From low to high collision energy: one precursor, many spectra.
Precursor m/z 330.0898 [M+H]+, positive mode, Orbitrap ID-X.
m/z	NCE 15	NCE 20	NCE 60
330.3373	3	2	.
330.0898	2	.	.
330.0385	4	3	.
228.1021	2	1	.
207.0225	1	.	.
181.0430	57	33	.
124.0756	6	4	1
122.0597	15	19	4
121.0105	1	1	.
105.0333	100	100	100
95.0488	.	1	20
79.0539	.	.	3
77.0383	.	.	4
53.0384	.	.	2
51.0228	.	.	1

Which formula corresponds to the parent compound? C16H15N3O3S
Proposed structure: COc1cccc(NC(=O)NC(=S)NC(=O)c2ccccc2)c1
